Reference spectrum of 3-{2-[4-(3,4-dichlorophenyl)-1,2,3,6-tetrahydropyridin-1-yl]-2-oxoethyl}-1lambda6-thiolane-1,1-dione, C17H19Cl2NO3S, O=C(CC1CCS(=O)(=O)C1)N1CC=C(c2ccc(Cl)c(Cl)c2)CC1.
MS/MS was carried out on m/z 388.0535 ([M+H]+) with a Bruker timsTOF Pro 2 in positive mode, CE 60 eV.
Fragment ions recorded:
	67.055 | 34 C5H7+
	69.070 | 27 C5H9+
	96.045 | 551 C5H6NO+
	115.055 | 69 C9H7+
	133.032 | 539 C5H9O2S+
	139.054 | 58 C11H7+
	140.062 | 31 C11H8+
	141.070 | 1000 C11H9+
	149.016 | 70 C9H6Cl+
	150.093 | 22 C9H12NO+
	158.977 | 74
	161.027 | 162 C6H9O3S+
	162.025 | 22
	175.031 | 164 C11H8Cl+
	176.039 | 646 C6H10NO3S+
	182.976 | 99 C9H5Cl2+
	195.985 | 64
	224.003 | 45 C11H8Cl2N+
	226.019 | 38 C11H10Cl2N+
	294.045 | 75 C15H14Cl2NO+
CCS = 194.2
